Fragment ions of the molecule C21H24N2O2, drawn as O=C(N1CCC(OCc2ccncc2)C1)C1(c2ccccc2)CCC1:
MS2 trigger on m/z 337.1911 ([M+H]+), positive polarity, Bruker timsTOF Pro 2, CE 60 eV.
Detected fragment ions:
strong (>30%): 91.054 [C7H7+] 103.055 [C8H7+]
medium (5-30%): 77.039 [C6H5+] 115.055 [C9H7+] 116.062 [C9H8+] 117.070 [C9H9+] 129.070 [C10H9+] 131.086 [C10H11+]
CCS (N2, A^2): 177.9
